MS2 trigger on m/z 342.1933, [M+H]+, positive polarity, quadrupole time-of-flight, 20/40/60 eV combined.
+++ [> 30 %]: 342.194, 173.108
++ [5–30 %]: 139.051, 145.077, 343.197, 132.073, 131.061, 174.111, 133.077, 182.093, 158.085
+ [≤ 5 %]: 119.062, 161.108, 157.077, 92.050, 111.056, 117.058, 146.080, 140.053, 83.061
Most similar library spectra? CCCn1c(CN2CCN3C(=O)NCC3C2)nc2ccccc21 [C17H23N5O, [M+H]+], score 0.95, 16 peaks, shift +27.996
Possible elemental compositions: C12H29Cl2N7 (-0.4 ppm), C18H23N5O2 (+2.5 ppm), C14H31NO6S (-3.5 ppm), C13H23F4N5O (+6.3 ppm); 32 CHNOPSFCl formulas within 10 ppm
Assigned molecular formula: C18H23N5O2
SMILES: CCCn1c(CN2CCN3C(=O)C(=O)NCC3C2)nc2ccccc21
